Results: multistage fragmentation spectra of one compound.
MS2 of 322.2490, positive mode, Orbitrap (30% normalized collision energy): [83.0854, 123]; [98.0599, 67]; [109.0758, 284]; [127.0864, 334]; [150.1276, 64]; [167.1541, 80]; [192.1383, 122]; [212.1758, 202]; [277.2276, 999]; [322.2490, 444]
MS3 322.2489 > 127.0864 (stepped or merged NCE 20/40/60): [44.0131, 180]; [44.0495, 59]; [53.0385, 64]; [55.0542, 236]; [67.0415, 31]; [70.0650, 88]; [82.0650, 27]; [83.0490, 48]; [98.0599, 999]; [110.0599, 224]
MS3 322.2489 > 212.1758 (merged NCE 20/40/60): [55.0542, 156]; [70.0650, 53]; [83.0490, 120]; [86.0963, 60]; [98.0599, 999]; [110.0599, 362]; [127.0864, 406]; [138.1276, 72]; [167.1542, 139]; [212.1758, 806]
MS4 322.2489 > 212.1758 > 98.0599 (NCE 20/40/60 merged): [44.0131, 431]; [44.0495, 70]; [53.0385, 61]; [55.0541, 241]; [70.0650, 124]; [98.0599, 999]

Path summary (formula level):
C18H32N3O2+ -(C12H21NO)-> C6H11N2O+
C18H32N3O2+ -(C7H10O)-> C11H22N3O+ -(C6H14N2)-> C5H8NO+
{"adduct": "[M+H]+", "formula": "C18H31N3O2", "smiles": "NC(=O)C1(N2CCCCC2)CCN(C(=O)C2CCCCC2)CC1", "name": "1'-(cyclohexylcarbonyl)-1,4'-bipiperidine-4'-carboxamide"}
